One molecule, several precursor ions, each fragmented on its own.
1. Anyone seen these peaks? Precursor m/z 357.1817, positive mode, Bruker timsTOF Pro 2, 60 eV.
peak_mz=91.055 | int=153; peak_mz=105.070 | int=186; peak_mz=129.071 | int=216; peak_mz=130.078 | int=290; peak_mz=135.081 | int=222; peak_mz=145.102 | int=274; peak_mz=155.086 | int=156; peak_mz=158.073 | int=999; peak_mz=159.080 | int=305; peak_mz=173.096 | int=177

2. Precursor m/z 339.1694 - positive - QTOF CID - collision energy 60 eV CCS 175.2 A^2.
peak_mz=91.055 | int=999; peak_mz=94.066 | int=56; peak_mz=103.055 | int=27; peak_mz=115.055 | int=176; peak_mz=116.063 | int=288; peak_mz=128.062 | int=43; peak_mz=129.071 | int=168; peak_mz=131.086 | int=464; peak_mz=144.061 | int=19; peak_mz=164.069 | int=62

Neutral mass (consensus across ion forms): 356.1744 from 357.1817 as [M+H]+, 356.1727 from 339.1694 as [M+H-H2O]+
formula	C20H24N2O4
fragments	from the [M+H]+ precursor, 173.096 C12H13O+, 158.073 C11H10O+, 145.102 C11H13+, 135.081 C9H11O+, 105.070 C8H9+
smiles	Cc1ccc(OCc2ccc(C(=O)N3CCOC4CNCC43)o2)c(C)c1
name	(4aR,7aS)-4-{5-[(2,4-dimethylphenoxy)methyl]furan-2-carbonyl}-octahydropyrrolo[3,4-b][1,4]oxazine
